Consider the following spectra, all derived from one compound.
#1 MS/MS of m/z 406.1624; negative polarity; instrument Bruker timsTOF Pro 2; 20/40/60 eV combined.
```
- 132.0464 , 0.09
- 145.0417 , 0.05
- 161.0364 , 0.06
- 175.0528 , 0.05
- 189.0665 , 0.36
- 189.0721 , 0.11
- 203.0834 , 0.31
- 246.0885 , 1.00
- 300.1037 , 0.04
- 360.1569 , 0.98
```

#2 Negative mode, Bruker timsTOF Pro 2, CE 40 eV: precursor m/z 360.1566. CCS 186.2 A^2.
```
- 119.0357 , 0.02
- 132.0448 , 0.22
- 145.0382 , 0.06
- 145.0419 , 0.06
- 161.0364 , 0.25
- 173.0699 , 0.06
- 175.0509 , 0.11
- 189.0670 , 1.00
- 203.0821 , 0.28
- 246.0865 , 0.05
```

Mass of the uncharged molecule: 361.1642 from 406.1624 as [M+HCOO]-, 361.1639 from 360.1566 as [M-H]-.
State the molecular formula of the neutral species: C18H23N3O5
Label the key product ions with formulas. from the [M+HCOO]- precursor, 360.1569 C18H22N3O5-, 246.0885 C12H12N3O3-, 203.0834 C11H11N2O2-, 189.0665 C10H9N2O2-, 161.0364 C8H5N2O2-
Connectivity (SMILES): CCn1c(=O)c2ccccc2n(CC(=O)NCCC(=O)OC(C)C)c1=O
State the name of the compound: propan-2-yl 3-[2-(3-ethyl-2,4-dioxo-1,2,3,4-tetrahydroquinazolin-1-yl)acetamido]propanoate
